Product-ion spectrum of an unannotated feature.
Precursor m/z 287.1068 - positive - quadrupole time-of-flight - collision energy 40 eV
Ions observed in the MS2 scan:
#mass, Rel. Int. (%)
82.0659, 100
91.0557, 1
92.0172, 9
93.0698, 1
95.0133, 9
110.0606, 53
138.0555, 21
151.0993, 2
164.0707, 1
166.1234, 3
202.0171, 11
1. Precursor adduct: [M+H]+
2. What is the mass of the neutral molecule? 286.0987
3. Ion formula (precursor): C12H19N2O4S+
4. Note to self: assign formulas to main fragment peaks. 138.0555 C7H8NO2+, 110.0606 C6H8NO+, 82.0659 C5H8N+
5. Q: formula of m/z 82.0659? C5H8N+
6. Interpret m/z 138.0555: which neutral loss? C5H11NO2S
7. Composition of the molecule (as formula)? C12H18N2O4S
8. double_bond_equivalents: 5
9. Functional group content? amide, sulfonamide, furan
10. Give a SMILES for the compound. C=C(C)CN(C)C(=O)c1ccc(S(=O)(=O)N(C)C)o1
